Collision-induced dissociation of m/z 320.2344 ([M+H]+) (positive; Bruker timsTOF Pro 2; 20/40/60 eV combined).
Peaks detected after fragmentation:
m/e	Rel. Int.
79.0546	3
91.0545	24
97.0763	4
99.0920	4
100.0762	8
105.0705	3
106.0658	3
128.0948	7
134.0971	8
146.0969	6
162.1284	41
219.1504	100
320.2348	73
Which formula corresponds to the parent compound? C18H29N3O2
Compound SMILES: CCN(CC)C(=O)C(c1ccccc1)N1CCN(CCO)CC1
